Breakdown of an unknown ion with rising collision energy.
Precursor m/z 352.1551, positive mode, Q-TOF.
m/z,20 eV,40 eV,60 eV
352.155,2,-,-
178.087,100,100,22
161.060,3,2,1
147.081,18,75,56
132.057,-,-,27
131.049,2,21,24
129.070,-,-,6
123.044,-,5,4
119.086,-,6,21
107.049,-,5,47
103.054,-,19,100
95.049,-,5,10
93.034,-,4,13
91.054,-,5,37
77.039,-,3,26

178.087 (C10H12NO2+) is most intense at low collision energy but is overtaken by 103.054 (C8H7+) at high collision energy.
Ion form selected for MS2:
[M+H]+
Base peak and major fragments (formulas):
178.087 C10H12NO2+, 147.081 C10H11O+, 132.057 C9H8O+, 131.049 C9H7O+, 119.086 C9H11+, 107.049 C7H7O+, 103.054 C8H7+, 93.034 C6H5O+
Top-ranked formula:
C21H21NO4
Compound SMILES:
O=C(NC1(c2ccc3c(c2)OCO3)CC1)C1CCCc2c(O)cccc21
